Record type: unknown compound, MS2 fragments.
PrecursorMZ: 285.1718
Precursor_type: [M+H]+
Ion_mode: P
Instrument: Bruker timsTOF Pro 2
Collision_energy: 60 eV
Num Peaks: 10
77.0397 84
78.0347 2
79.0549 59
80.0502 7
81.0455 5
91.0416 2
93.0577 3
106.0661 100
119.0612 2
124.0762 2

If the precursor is [M+H]+, then M = 285.1718 - 1.0073 = 284.1645 Da.
formula_candidates=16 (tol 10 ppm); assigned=C16H20N4O; error=+2.9 ppm; rdbe=9
Can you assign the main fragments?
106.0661 C7H8N+, loss of C9H13N3O
93.0577 C6H7N+, loss of C10H14N3O
81.0455 C4H5N2+, loss of C12H16N2O
80.0502 C5H6N+, loss of C11H15N3O
77.0397 C6H5+, loss of C10H16N4O
Confirmed: Cc1cnc(C(=O)N2CCCCC2c2cn[nH]c2)c(C)c1 (C16H20N4O).
